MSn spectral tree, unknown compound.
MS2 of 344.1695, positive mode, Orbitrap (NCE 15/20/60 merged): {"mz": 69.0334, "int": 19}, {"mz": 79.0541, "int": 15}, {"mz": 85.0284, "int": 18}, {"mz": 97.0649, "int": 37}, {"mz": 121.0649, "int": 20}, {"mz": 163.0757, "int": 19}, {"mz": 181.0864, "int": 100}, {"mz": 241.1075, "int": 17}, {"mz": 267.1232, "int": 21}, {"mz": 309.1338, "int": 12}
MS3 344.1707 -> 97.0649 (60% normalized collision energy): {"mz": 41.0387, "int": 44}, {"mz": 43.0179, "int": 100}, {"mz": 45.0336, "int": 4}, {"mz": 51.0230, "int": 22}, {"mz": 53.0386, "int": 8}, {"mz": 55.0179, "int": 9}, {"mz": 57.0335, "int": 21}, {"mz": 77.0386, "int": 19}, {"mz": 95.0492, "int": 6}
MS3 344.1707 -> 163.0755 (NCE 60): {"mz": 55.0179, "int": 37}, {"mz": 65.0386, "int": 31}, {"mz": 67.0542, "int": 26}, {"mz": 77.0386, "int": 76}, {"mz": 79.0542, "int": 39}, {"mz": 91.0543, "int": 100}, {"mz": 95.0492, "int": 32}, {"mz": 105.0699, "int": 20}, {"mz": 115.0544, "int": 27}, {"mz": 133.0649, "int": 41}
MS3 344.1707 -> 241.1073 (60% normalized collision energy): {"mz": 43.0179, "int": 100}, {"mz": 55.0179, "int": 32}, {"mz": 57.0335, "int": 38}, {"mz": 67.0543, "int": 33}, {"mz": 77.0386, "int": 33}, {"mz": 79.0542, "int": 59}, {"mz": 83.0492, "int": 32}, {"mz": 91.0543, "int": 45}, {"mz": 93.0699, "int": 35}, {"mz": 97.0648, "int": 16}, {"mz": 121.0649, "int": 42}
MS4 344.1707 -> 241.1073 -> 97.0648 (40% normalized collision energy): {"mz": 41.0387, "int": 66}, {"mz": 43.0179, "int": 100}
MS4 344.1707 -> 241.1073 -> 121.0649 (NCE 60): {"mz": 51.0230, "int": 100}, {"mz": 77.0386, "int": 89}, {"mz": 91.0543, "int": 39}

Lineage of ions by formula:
C16H26NO7+ -(C6H15NO5)-> C10H11O2+
C16H26NO7+ -(C4H9NO2)-> C12H17O5+
Ionization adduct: [M+NH4]+. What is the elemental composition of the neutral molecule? C16H22O7. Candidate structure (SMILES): CC=CC(=O)OC1C=CC(O)C(OC(C)=O)CCC(=O)OC1C.
